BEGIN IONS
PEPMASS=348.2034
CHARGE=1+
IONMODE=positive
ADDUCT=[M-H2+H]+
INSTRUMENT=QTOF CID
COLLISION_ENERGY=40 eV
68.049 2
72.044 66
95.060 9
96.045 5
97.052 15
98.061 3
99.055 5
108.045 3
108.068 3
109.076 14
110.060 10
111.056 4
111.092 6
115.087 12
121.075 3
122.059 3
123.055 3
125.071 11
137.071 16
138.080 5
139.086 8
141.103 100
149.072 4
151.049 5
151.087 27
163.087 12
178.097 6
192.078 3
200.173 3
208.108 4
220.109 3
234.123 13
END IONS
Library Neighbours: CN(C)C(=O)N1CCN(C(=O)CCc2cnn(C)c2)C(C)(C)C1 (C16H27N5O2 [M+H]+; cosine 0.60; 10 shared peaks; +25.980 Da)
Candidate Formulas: C17H27N5O3 (+1.1 ppm), C15H32N3O4P (-3.6 ppm), C17H27F4N3 (-6.7 ppm), C17H32FNO3S (+8.8 ppm); 18 CHNOPSFCl formulas within 10 ppm
Formula: C17H27N5O3
Precursor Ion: C17H26N5O3+
Fragments: 151.087 C8H11N2O+; 141.103 C7H13N2O+; 72.044 C3H6NO+
Rdbe: 7
Groups: methoxy, tertiary amine, urea, pyridine, piperazine, morpholine
Smiles: COc1cccc(NC(=O)N2CCOC(CN3CCN(C)CC3)C2)n1
